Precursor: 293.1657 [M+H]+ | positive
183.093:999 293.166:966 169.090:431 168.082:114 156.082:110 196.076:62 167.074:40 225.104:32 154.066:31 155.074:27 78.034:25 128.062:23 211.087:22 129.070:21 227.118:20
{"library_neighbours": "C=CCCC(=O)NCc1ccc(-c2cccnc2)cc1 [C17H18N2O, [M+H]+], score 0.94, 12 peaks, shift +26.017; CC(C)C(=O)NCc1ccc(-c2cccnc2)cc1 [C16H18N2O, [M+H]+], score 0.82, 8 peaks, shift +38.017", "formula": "C19H20N2O", "precursor_ion": "C19H21N2O+", "fragments": "225.104 C14H13N2O+; 196.076 C13H10NO+; 183.093 C12H11N2+; 169.090 C12H11N+; 168.082 C12H10N+; 167.074 C12H9N+; 156.082 C11H10N+; 154.066 C11H8N+", "smiles": "O=C(CC1C=CCC1)NCc1ccc(-c2cccnc2)cc1", "instrument": "Bruker timsTOF Pro 2", "collision_energy": "stepped 20/40/60 eV", "ccs": "185.1"}
